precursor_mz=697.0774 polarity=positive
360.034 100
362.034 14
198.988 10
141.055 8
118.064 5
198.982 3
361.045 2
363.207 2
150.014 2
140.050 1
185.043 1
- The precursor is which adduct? [2M+Na]+
- Exact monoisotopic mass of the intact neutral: 337.0442
- Empirical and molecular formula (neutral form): C15H15NO4S2
- What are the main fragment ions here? 360.034 C15H15NNaO4S2+, 198.988 C8H7O2S2+, 118.064 C8H8N+
- Proposed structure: Cc1cc(S(=O)(=O)N2c3ccccc3CC2C(=O)O)sc1C
- Instrument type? Bruker timsTOF Pro 2
- CE: 40 eV
- Collision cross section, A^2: 255.8
